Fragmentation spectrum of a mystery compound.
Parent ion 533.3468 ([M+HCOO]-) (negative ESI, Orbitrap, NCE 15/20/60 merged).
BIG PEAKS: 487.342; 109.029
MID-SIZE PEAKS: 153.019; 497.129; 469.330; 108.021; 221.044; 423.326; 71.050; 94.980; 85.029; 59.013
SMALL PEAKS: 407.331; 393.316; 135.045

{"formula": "C30H48O5", "smiles": "CC1CCC2(C(=O)O)CCC3(C)C(=CCC4C5(C)CC(O)C(O)C(C)(C)C5CCC43C)C2C1(C)O", "reported_from": "Eriobotrya japonica, Musanga cecropioides, Perilla frutescens and others"}
